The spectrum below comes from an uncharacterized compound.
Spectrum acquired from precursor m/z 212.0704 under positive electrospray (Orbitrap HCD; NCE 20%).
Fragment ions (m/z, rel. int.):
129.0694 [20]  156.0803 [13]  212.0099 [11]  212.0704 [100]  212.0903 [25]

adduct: [M+H-H2O]+
formula: C13H11NO3
smiles: Cc1cccc(-c2ccc(C(=O)O)c(=O)[nH]2)c1
name: 6-(3-methylphenyl)-2-oxo-1,2-dihydropyridine-3-carboxylic acid
